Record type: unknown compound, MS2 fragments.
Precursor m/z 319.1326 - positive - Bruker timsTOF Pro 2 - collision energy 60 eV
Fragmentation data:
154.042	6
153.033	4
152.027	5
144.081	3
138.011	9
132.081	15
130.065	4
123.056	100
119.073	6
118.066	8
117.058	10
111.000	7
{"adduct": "[M+H]+", "formula": "C16H19ClN4O", "smiles": "Cc1cc(C(=O)N2CCN(c3ccc(Cl)cc3)CC2)n(C)n1"}
